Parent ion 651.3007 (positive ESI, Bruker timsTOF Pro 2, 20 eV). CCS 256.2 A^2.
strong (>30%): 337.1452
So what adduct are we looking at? [2M+Na]+. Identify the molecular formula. C14H20F2N4O2. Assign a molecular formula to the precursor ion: C28H40F4N8NaO4+. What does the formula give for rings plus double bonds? 6.
